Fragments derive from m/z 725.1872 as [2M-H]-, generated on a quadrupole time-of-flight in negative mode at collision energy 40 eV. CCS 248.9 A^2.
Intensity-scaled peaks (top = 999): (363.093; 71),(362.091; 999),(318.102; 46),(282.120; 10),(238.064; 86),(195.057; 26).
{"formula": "C17H18ClN3O4", "fragments": "362.091 C17H17ClN3O4-, 318.102 C16H17ClN3O2-, 238.064 C12H13ClNO2-", "smiles": "N(C(=O)C1(c2ccccc2Cl)CCOCC1)c1ccn(CC(=O)O)n1"}
